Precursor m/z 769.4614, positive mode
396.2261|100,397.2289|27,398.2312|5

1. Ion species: [2M+Na]+
2. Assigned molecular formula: C21H31N3O3
3. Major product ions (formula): 396.2261 C21H31N3NaO3+
4. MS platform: Bruker timsTOF Pro 2
5. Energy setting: stepped 20/40/60 eV
6. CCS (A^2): 271.9
